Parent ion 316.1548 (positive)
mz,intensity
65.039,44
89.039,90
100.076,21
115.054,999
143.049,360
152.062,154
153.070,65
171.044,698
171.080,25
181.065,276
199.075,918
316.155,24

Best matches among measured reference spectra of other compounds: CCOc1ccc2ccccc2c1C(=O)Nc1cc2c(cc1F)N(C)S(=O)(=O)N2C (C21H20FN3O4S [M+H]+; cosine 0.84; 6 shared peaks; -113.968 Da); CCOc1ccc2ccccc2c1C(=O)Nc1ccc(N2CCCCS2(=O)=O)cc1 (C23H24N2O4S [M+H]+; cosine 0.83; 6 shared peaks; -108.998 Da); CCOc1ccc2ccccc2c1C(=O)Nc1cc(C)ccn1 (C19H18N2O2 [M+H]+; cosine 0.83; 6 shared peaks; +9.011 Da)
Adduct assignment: [M+H]+
MolecularFormula: C18H21NO4
Assigned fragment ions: 199.075 C13H11O2+; 181.065 C13H9O+; 171.044 C11H7O2+; 143.049 C10H7O+; 115.054 C9H7+
Write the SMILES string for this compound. CCOc1ccc2ccccc2c1C(=O)N1CC(O)CC(O)C1
Instrument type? Orbitrap ID-X, MSn scans merged into one pseudo-MS2
Energy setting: merged NCE 15/20/40/60
